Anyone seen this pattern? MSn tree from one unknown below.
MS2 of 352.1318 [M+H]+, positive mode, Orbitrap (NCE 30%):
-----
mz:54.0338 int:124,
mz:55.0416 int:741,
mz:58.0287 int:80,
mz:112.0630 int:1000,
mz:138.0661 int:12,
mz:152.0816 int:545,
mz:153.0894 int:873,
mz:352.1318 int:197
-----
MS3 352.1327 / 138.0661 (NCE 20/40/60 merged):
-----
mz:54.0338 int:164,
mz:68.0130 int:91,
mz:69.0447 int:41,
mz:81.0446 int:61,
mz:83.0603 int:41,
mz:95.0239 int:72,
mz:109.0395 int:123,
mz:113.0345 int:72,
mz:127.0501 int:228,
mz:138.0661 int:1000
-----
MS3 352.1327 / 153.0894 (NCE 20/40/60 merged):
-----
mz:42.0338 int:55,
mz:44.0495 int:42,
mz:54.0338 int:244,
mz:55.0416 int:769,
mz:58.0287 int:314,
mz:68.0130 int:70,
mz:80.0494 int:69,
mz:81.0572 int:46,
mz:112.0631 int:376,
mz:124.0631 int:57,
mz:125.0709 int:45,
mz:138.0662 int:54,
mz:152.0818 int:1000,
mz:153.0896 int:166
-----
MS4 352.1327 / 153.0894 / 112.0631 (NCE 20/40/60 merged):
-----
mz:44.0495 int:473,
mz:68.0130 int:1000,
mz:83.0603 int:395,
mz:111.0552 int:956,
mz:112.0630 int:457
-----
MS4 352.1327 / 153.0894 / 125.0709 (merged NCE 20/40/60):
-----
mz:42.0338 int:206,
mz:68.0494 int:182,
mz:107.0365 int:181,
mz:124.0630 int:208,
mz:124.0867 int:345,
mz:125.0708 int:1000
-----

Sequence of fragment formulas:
C16H22N3O4S+, minus C10H14O3S gives C6H8N3O+
C16H22N3O4S+, minus C9H11O3S gives C7H11N3O+, minus C2H3N gives C5H8N2O+
C16H22N3O4S+, minus C9H11O3S gives C7H11N3O+, minus CH2N gives C6H9N2O+
{"formula": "C16H21N3O4S", "smiles": "Cc1nn(C)c2c1N(S(=O)(=O)c1ccc(OCC)c(C)c1)CCO2"}
